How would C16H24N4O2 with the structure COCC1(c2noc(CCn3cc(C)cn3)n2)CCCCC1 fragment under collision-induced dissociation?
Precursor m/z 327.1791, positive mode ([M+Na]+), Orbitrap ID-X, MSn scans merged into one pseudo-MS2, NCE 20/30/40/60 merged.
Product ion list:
119.0213,12 [C4H4N2NaO+]
159.0522,3 [C7H8N2NaO+]
245.1261,19 [C12H18N2NaO2+]
247.0633,7
327.1792,100 [C16H24N4NaO2+]
